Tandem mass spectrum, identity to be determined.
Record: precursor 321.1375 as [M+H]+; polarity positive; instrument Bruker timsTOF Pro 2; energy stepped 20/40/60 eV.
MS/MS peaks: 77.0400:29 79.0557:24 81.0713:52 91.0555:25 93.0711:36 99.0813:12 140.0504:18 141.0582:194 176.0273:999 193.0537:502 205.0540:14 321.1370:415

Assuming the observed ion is [M+H]+, M is 321.1375 - 1.0073 = 320.1302 Da.
Taking C17H21ClN2O2 from the 49 candidates at 10 ppm (+3.3 ppm error, RDBE 8).
Key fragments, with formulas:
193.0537 C10H10ClN2+, loss of C7H12O2
176.0273 C10H7ClN+, loss of C7H15NO2
141.0582 C10H7N+, loss of C7H15ClNO2
93.0711 C7H9+, loss of C10H13ClN2O2
81.0713 C6H9+, loss of C11H13ClN2O2
This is 2-(4-{[(6-chloroquinolin-8-yl)methyl]amino}oxan-4-yl)ethan-1-ol (C17H21ClN2O2): OCCC1(NCc2cc(Cl)cc3cccnc23)CCOCC1
Remember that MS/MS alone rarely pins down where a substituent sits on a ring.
